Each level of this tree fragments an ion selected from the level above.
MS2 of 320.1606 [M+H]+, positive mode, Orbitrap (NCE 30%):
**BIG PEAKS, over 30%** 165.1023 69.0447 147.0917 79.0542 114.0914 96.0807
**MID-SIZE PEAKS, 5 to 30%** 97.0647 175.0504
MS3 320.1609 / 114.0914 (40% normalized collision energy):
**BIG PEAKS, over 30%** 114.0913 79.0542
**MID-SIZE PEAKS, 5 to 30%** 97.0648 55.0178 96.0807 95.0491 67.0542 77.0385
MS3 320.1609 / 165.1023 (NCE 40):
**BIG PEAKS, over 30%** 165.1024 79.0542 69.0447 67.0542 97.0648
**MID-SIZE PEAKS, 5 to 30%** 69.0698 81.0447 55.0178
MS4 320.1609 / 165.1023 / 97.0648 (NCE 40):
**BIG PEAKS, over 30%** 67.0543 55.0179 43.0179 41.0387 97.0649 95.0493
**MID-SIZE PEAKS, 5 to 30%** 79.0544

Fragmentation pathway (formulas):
C16H22N3O4+, minus C10H10N2O3 gives C6H12NO+
C16H22N3O4+, minus C7H9NO3 gives C9H13N2O+, minus C3H4N2 gives C6H9O+
1. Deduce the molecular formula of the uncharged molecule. C16H21N3O4
2. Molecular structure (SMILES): COCc1ccoc1C(=O)NC1CC(Cn2cccn2)CC1O
